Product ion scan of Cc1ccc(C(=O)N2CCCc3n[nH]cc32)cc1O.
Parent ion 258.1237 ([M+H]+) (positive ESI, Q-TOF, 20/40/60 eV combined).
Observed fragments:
(135.0447, 1000)
(258.1245, 718)
(77.0388, 481)
(107.0498, 322)
(79.0545, 195)
(122.0717, 37)
(150.0664, 22)
CCS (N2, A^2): 167.0
